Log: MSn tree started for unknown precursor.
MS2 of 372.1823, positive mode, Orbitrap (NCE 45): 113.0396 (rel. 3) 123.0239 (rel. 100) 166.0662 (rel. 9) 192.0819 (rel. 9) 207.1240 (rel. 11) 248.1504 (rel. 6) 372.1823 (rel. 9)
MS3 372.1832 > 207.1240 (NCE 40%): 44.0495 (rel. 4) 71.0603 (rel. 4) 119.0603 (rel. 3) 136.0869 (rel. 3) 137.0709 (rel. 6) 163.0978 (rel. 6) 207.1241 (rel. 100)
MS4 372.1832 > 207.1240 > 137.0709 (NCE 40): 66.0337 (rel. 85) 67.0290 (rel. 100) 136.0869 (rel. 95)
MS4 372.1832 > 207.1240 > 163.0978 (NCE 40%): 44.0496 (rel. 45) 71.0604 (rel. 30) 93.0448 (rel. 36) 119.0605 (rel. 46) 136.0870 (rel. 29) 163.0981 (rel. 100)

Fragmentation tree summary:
C19H23FN5O2+ -(C9H8FNO)-> C10H15N4O+ -(C2H4O)-> C8H11N4+
1. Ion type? [M+H]+
2. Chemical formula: C19H22FN5O2
3. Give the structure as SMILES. O=C(c1cccc(F)c1)N1CCN(c2cc(N3CCOCC3)ncn2)CC1
